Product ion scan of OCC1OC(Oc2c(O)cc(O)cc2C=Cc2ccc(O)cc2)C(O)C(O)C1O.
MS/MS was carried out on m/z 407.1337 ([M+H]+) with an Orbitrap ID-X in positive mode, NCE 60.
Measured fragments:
125.0228 (100) = C6H5O3+
199.0750 (93) = C13H11O2+
181.0644 (37) = C13H9O+
133.0279 (28) = C8H5O2+
123.0437 (27) = C7H7O2+
97.0279 (23) = C5H5O2+
151.0387 (20) = C8H7O3+
85.0279 (17) = C4H5O2+
107.0488 (16) = C7H7O+
121.0645 (15) = C8H9O+
69.0330 (12) = C4H5O+
55.0175 (10) = C3H3O+
